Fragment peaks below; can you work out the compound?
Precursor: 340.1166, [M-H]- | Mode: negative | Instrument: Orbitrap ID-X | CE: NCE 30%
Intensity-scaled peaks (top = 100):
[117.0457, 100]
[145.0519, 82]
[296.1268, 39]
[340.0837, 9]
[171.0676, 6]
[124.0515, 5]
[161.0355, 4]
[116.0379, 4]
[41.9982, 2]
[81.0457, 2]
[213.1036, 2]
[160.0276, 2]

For [M-H]- the neutral molecule weighs 340.1166 + 1.0073 = 341.1239.
Filtering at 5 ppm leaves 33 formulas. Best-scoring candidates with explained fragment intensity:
C15H15N7O3 +0.7 ppm, 100%
C13H17F2N7S +1.3 ppm, 78%
C12H16FN7O4 -2.6 ppm, 100%
C13H20N5O4P -4.1 ppm, 100%
C14H20ClN5O3 -4.7 ppm, 100%
Candidate C15H15N7O3 preferred (+0.7 ppm, RDBE 12); candidates such as C12H16FN7O4 achieve the same coverage only with more heteroatom kinds.
Taking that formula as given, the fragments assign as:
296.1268 C14H14N7O-, loss of carbon dioxide (CO2)
171.0676 C9H7N4-, loss of C6H7N3O3
145.0519 C7H5N4-, loss of C8H9N3O3
124.0515 C5H6N3O-, loss of C10H8N4O2
Portions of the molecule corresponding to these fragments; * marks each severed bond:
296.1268 *c1ccc(-c2cn(CCNC(=O)c3cnn(C)c3)nn2)nc1
171.0676 *CCn1cc(-c2ccc(*)cn2)nn1
145.0519 *c1ccc(-c2cn(*)nn2)nc1
124.0515 *NC(=O)c1cnn(C)c1
Note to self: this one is Cn1cc(C(=O)NCCn2cc(-c3ccc(C(=O)O)cn3)nn2)cn1, C15H15N7O3.
